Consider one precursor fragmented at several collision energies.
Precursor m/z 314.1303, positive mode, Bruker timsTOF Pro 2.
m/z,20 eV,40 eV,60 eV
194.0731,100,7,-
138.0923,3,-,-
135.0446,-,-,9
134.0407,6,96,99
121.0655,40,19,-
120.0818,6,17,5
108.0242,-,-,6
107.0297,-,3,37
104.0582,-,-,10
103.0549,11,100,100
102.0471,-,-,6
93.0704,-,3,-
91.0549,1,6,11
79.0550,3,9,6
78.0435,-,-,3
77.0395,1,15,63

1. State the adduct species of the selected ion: [M+H]+
2. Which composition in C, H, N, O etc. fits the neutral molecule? C17H16FN3O2
3. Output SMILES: N#Cc1ccc(F)c(CNC(=O)NC(CO)c2ccccc2)c1
4. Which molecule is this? 3-[(5-cyano-2-fluorophenyl)methyl]-1-(2-hydroxy-1-phenylethyl)urea
